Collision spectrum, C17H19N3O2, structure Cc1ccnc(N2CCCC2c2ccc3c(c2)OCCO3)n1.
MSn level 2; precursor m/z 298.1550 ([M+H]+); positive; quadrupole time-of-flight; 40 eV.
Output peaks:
110.071 4 C5H8N3+
115.054 5 C9H7+
117.070 15 C9H9+
122.072 10 C6H8N3+
133.065 6 C9H9O+
145.066 9 C10H9O+
147.080 6 C10H11O+
149.060 7 C9H9O2+
160.087 4 C9H10N3+
162.103 100 C9H12N3+
174.068 17
189.091 35 C12H13O2+
Ion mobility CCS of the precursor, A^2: 169.4
